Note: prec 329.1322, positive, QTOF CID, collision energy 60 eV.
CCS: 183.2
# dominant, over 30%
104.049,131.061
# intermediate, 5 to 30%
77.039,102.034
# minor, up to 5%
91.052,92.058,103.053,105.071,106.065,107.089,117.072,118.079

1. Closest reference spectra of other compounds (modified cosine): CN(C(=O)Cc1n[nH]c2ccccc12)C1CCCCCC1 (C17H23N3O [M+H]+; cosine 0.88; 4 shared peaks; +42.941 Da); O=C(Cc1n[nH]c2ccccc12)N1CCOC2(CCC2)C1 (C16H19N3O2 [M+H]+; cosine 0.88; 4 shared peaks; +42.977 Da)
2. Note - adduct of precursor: [M+H]+
3. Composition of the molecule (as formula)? C18H20N2O2S
4. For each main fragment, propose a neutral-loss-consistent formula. 131.061 C8H7N2+; 104.049 C7H6N+; 102.034 C7H4N+; 77.039 C6H5+
5. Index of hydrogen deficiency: 10
6. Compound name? 4-tert-butyl-N-(cyanomethyl)-N-phenylbenzene-1-sulfonamide
7. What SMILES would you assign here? CC(C)(C)c1ccc(S(=O)(=O)N(CC#N)c2ccccc2)cc1
